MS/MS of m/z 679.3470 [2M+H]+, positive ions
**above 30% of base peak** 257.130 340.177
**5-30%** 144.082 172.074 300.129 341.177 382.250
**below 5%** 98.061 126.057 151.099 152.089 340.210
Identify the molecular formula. C18H21N5O2
Rings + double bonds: 11
Identify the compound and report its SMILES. Cc1cn(CC(=O)NCCCC(=O)Nc2cn[nH]c2)c2ccccc12
Which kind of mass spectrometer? Bruker timsTOF Pro 2
Energy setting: 40 eV
CCS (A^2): 254.9
